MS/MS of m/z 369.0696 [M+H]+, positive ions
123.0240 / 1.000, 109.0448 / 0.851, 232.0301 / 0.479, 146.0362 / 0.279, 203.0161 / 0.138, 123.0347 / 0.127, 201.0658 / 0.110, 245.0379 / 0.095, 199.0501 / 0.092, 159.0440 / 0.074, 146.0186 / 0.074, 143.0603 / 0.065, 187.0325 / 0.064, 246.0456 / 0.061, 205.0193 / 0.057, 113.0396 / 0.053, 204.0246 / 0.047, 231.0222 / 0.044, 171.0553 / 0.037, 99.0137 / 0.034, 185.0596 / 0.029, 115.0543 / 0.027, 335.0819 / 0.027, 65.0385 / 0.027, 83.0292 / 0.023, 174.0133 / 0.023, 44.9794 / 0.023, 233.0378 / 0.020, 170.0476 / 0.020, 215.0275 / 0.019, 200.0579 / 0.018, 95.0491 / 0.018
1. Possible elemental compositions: C8H13ClF4N6O4 (+0.1 ppm), C11H14F6N2O3S (-1.7 ppm), C12H21N2O5PS2 (-1.7 ppm), C19H13FN2O3S (-2.1 ppm); 89 CHNOPSFCl formulas within 5 ppm
2. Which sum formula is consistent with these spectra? C19H13FN2O3S
3. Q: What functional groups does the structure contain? ketone, thioether, benzene ring, aryl fluoride
4. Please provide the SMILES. c1cc(F)ccc1C(=O)CSc1ccc(-c2ccc3c(c2)OCO3)nn1
5. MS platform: Orbitrap ID-X
6. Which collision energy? NCE 60%
